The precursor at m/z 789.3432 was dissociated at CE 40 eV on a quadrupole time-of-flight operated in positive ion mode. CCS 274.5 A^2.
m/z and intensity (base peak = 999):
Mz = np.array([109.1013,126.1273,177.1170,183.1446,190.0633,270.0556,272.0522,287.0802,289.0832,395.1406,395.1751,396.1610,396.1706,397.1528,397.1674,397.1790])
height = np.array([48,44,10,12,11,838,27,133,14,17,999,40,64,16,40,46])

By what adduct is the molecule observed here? [2M+H]+. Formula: C18H26N4O4S. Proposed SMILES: CS(=O)(=O)N1CCc2c(ncn(CC(=O)NCCC3=CCCCC3)c2=O)C1.
